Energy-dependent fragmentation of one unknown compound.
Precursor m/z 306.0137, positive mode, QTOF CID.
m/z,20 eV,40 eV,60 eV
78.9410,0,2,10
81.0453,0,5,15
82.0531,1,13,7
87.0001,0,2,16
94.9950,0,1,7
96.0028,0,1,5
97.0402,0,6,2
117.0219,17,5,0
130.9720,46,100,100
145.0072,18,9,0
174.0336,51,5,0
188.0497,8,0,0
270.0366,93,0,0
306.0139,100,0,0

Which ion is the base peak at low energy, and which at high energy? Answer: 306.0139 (C10H13ClN3O2S2+) and 130.9720 (C5H4ClS+), respectively.
{"adduct": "[M+H]+", "formula": "C10H12ClN3O2S2", "smiles": "CN(Cc1ccc(Cl)s1)S(=O)(=O)c1ccnn1C"}
